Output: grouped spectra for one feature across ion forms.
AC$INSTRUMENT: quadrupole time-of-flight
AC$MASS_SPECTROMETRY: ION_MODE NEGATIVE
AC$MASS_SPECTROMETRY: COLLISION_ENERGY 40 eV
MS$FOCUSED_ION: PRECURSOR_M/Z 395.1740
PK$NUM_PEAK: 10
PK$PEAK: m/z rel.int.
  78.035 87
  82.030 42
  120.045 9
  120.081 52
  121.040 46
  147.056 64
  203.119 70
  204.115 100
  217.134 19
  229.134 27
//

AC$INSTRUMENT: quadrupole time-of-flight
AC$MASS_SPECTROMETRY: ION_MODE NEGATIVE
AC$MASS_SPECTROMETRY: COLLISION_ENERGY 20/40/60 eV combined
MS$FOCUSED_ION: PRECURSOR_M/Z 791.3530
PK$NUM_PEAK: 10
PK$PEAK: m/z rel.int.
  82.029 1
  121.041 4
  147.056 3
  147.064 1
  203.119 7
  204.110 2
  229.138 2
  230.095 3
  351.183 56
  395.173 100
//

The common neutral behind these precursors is 396.1813 from 395.1740 as [M-H]-; 396.1801 from 791.3530 as [2M-H]-.
{"formula": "C21H24N4O4", "fragments": "from the [M-H]- precursor, 204.115 C11H14N3O-; 203.119 C12H15N2O-; 147.056 C8H7N2O-; 120.081 C8H10N-; 78.035 C5H4N-", "smiles": "CCc1ccccc1NC(=O)CN1CCN(C(=O)c2ccc(C(=O)O)nc2)CC1", "name": "5-(4-{[(2-ethylphenyl)carbamoyl]methyl}piperazine-1-carbonyl)pyridine-2-carboxylic acid"}
